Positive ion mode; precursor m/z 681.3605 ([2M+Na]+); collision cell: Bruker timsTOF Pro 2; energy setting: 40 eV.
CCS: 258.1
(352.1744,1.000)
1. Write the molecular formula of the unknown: C17H23N5O2
